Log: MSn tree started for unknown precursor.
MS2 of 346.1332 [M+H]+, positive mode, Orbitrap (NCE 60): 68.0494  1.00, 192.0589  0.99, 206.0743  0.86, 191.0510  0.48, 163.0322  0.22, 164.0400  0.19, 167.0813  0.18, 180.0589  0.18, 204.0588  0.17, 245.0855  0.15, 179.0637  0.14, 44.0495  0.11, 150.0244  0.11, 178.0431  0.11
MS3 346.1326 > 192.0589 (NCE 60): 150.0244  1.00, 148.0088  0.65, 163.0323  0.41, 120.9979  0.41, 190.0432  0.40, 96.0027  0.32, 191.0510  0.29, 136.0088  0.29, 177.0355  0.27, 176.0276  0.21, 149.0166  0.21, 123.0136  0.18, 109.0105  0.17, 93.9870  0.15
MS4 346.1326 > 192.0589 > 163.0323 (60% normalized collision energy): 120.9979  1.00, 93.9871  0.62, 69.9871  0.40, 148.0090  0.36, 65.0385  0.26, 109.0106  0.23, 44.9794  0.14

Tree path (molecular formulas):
C16H20N5O2S+ -(C7H10N2O2)-> C9H10N3S+ -(CH3N)-> C8H7N2S+
Question: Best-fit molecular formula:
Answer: C16H19N5O2S
Question: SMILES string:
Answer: CCc1cc2c(N3CCN4C(=O)N(CC)C(=O)C4C3)ncnc2s1
